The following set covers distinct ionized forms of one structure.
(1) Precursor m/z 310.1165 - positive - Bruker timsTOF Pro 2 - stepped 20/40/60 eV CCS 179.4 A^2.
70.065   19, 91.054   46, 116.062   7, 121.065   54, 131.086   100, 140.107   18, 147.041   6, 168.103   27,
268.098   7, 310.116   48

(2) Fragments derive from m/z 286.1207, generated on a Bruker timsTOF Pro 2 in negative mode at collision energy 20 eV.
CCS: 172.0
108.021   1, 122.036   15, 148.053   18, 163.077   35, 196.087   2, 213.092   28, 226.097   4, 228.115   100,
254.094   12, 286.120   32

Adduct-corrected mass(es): 287.1273 from 310.1165 as [M+Na]+, 287.1280 from 286.1207 as [M-H]-.
formula	C15H17N3O3
fragments	from the [M+Na]+ precursor, 168.103 C9H14NO2+, 131.086 C10H11+, 121.065 C8H9O+, 116.062 C9H8+, 91.054 C7H7+
smiles	C=CCc1ccc(OCC(=O)Nc2cc[nH]n2)c(OC)c1
